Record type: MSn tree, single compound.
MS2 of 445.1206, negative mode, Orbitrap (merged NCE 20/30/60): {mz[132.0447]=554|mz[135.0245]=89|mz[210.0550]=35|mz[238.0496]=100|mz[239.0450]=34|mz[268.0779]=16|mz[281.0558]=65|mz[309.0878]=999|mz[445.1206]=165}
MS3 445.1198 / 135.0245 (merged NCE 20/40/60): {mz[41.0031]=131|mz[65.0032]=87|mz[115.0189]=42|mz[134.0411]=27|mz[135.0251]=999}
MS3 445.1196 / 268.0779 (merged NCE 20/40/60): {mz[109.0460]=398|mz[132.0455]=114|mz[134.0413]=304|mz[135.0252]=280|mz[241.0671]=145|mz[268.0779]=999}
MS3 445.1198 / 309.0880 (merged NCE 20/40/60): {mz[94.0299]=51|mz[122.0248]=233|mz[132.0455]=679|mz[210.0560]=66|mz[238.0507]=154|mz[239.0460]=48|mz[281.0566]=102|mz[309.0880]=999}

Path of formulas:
C25H18FN2O5-, minus C9H7NO3 gives C16H11FNO2-
C25H18FN2O5-, minus C8H5FO gives C17H13N2O4-
ADDUCT	[M-H]-
FORMULA	C25H19FN2O5
SMILES	c1cc(CC(=O)Nc2c(C(=O)Nc3ccc4c(c3)OCCO4)oc3ccccc23)ccc1F
